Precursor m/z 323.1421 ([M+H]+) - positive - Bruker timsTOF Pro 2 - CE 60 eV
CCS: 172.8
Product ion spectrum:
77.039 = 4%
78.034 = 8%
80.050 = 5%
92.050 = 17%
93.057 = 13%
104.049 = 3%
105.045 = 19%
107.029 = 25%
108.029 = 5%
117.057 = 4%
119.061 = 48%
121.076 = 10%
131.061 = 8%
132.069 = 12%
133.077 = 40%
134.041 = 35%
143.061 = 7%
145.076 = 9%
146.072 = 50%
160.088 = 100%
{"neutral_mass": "322.1342", "precursor_ion": "C17H16FN6+", "fragments": "134.041 C8H5FN+; 133.077 C8H9N2+; 107.029 C7H4F+", "diagnostic_ions": "77.039 = phenyl", "formula": "C17H15FN6", "rdbe": "13", "groups": "aniline nitrogen; nitrile; benzene ring; aryl fluoride", "name": "4-fluoro-3-({[4-methyl-3-(5-methyl-1H-1,2,3,4-tetrazol-1-yl)phenyl]amino}methyl)benzonitrile", "smiles": "Fc1ccc(C#N)cc1CNc1ccc(C)c(-n2nnnc2C)c1"}
